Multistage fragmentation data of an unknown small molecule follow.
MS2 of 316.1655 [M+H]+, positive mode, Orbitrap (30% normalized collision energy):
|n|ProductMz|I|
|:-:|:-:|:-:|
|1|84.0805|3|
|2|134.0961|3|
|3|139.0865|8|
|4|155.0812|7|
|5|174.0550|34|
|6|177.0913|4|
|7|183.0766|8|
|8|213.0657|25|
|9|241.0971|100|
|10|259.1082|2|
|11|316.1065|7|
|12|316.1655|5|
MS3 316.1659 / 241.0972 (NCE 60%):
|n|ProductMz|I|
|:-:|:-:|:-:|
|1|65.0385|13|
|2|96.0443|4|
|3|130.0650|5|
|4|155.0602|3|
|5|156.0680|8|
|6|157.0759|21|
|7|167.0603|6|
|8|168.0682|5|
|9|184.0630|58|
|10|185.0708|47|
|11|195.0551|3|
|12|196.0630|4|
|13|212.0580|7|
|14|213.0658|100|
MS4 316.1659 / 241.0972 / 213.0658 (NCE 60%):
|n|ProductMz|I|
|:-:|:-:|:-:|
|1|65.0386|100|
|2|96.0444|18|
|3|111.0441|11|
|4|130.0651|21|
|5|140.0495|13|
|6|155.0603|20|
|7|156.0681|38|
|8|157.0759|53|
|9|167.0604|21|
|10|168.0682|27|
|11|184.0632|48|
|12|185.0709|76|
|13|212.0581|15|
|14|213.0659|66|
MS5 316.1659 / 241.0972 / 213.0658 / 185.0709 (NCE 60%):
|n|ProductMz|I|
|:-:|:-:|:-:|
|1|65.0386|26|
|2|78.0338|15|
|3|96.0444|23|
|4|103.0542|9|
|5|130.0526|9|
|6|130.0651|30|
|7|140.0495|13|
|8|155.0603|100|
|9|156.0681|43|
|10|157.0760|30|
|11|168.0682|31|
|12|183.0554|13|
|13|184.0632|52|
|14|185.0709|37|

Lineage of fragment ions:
C17H22N3O3+, minus C3H9NO gives C14H13N2O2+, minus C2H4 gives C12H9N2O2+, minus CO gives C11H9N2O+
1. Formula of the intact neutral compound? C17H21N3O3
2. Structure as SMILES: CCOc1ccc(Nc2ncccc2C(=O)NCC(C)O)cc1
